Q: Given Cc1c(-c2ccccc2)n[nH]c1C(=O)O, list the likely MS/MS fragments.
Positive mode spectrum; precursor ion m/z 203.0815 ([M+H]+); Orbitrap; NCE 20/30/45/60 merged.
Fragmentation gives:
mass=77.0384, height=26 (C6H5+)
mass=89.0383, height=27
mass=91.0540, height=36
mass=95.0490, height=49
mass=103.0540, height=412
mass=104.0493, height=66
mass=116.0493, height=25
mass=128.0620, height=84
mass=129.0698, height=38
mass=130.0650, height=241
mass=140.0494, height=50 (C10H6N+)
mass=185.0709, height=157 (C11H9N2O+)
mass=203.0816, height=999 (C11H11N2O2+)
